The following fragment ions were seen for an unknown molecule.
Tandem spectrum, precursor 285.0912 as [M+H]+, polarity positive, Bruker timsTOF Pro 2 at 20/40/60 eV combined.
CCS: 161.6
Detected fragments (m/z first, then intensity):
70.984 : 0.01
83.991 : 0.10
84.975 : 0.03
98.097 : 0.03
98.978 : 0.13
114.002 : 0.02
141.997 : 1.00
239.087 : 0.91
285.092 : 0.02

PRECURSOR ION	C12H17N2O4S+
FRAGMENTS	239.087 C11H15N2O2S+
NEUTRAL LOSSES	CH2O2 (formic acid (or H2O + CO)) to 239.087
FORMULA	C12H16N2O4S
RDBE	6
SMILES	n1c(C)sc(C(=O)N2CCOCC2CC(=O)O)c1C
NAME	2-[4-(2,4-dimethyl-1,3-thiazole-5-carbonyl)morpholin-3-yl]acetic acid
